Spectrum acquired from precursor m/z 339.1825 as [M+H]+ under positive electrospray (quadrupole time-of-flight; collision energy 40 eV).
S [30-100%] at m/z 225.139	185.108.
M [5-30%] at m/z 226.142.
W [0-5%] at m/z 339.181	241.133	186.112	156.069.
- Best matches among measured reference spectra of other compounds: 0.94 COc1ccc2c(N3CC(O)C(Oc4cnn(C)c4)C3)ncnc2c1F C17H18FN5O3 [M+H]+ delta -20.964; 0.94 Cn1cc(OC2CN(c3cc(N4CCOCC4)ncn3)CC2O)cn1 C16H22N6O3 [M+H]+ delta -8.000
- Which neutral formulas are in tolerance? C16H23FN4O3 (-0.6 ppm), C19H22N4O2 (+2.8 ppm), C12H19FN10O (+7.4 ppm), C9H26N10S2 (-9.2 ppm), C12H27N4O5P (+9.8 ppm); 37 CHNOPSFCl formulas within 10 ppm
- Formula: C19H22N4O2
- What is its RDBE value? 11
- Proper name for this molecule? (3R,4R)-1-(6-ethylquinolin-4-yl)-4-[(1-methyl-1H-pyrazol-4-yl)oxy]pyrrolidin-3-ol
- Output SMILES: c1cc(N2CC(O)C(Oc3cnn(C)c3)C2)c2cc(CC)ccc2n1
